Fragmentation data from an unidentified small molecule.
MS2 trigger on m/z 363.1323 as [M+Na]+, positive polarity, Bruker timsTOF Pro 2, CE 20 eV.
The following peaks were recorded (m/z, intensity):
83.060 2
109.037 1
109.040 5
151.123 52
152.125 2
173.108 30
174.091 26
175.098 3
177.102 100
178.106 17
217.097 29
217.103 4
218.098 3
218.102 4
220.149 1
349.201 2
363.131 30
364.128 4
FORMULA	C19H20N2O4
SMILES	c1cc2c(cc1NC(=O)c1cc(OC)ccc1OC)CCC(=O)N2C
